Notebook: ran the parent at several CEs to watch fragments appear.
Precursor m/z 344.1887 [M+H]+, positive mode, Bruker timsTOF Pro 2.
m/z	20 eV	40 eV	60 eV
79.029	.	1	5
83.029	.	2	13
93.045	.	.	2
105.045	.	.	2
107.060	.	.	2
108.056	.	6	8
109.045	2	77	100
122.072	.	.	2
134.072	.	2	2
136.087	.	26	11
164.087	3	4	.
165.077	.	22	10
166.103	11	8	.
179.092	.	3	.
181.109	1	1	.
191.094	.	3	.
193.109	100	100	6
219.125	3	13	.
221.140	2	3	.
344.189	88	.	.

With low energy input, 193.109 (C9H13N4O+) is the prominent product ion; with high energy input, 109.045 (C7H6F+) is.
fragments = 219.125 C11H15N4O+, 193.109 C9H13N4O+, 166.103 C10H13FN+, 165.077 C7H9N4O+, 136.087 C7H10N3+, 109.045 C7H6F+
formula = C18H22FN5O
name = 6-{4-[(2-fluorophenyl)methyl]-1,4-diazepan-1-yl}-N-methylpyridazine-3-carboxamide
smiles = N1(Cc2ccccc2F)CCCN(c2ccc(C(=O)NC)nn2)CC1
